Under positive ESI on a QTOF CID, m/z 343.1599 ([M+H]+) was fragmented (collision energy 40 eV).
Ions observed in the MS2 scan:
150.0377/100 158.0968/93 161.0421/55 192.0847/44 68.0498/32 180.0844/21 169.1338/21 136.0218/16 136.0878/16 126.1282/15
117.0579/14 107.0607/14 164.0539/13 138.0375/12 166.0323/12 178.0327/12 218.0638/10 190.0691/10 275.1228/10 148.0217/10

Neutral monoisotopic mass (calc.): 342.1514
Determine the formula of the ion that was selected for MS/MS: C18H23N4OS+
Fragmentation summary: 161.0421 C10H9S+, 158.0968 C11H12N+, 150.0377 C8H8NS+
Which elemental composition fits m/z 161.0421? C10H9S+
The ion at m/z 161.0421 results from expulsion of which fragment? C8H14N4O
Elemental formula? C18H22N4OS
Index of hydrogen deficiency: 10
Which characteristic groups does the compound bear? amide; tertiary amine; thioether; benzene ring; pyrazole
Enter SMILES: CC1CCN(C(=O)CN2CC(n3cccn3)C2)c2ccccc2S1
Identify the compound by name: 1-(2-methyl-2,3,4,5-tetrahydro-1,5-benzothiazepin-5-yl)-2-[3-(1H-pyrazol-1-yl)azetidin-1-yl]ethan-1-one
